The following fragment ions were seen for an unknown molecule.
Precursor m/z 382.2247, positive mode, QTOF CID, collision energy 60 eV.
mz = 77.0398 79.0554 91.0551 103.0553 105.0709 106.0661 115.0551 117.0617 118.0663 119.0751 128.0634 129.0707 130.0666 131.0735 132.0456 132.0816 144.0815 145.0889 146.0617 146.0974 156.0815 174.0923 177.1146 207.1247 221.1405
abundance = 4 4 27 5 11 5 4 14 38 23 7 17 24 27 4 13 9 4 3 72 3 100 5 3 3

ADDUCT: [M+H]+
NEUTRAL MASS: 381.2165
PRECURSOR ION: C21H28N5O2+
FRAGMENTS: 174.0923 C11H12NO+; 146.0974 C10H12N+; 118.0663 C8H8N+
DIAGNOSTIC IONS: 91.0551 = benzyl/tropylium
FORMULA: C21H27N5O2
RDBE: 11
GROUPS: lactam, alcohol, aniline nitrogen, benzene ring, piperidine, pyrimidine
SMILES: O=C1CCCN1c1cccc(CNc2cc(N3CCCC(CO)C3)ncn2)c1
NAME: 1-{3-[({6-[3-(hydroxymethyl)piperidin-1-yl]pyrimidin-4-yl}amino)methyl]phenyl}pyrrolidin-2-one
